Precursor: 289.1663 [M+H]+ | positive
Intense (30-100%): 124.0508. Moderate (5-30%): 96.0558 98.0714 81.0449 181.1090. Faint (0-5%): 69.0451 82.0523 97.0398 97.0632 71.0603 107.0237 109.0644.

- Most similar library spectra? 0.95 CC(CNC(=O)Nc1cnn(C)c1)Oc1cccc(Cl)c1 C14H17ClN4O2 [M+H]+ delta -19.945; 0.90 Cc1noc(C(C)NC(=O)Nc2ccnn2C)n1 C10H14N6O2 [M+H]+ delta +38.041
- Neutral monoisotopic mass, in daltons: 288.1586
- Determine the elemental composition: C15H20N4O2
- Tentative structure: Cc1cccc(OC(C)CNC(=O)Nc2cnn(C)c2)c1
- MS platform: Bruker timsTOF Pro 2
- Which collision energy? 40 eV
- Collision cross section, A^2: 174.5
